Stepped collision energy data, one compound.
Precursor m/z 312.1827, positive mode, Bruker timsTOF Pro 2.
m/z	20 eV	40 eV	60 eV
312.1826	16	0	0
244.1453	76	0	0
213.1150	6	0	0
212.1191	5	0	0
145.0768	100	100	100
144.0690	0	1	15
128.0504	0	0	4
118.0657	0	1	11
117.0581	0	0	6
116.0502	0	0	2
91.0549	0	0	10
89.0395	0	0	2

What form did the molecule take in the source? [M+H]+. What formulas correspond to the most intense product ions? 244.1453 C14H18N3O+, 145.0768 C9H9N2+, 144.0690 C9H8N2+. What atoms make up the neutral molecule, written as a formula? C17H21N5O. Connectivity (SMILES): COC1CC(c2ncc[nH]2)N(Cc2ccc3c(c2)ncn3C)C1.
